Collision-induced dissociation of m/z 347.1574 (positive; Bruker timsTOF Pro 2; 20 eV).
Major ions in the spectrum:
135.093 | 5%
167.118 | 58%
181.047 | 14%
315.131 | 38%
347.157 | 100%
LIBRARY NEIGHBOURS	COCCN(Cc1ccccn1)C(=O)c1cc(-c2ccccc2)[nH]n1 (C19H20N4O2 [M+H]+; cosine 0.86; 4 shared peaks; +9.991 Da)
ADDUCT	[M+H]+
CANDIDATE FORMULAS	C19H20F2N2O2 (+2.4 ppm), C19H23FN2OS (-4.0 ppm), C12H26O11 (+7.5 ppm), C9H24FN6O5P (-8.3 ppm); 65 CHNOPSFCl formulas within 10 ppm
FORMULA	C19H20F2N2O2
NEUTRAL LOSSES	CH4O (methanol) to 315.131
GROUPS	amide; methoxy; benzene ring; pyridine; aryl fluoride
SMILES	COCCN(Cc1ccccn1)C(=O)C1CC1c1ccc(F)cc1F
